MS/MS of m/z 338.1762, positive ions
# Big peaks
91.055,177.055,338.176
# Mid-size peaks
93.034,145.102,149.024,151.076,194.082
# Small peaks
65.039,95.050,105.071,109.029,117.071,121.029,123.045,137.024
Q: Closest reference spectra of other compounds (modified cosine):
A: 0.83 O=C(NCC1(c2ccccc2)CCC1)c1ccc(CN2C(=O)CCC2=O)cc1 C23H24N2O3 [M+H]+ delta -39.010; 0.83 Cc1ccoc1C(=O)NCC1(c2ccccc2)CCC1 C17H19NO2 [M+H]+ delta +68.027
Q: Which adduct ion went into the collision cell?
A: [M+H]+
Q: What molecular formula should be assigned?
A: C21H23NO3
Q: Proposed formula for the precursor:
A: C21H24NO3+
Q: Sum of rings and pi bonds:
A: 11
Q: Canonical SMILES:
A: c12cc(C(=O)NCC3(c4ccccc4)CCC3)ccc1OCCCO2
Q: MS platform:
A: Bruker timsTOF Pro 2
Q: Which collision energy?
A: 20/40/60 eV combined
Q: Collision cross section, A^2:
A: 183.4
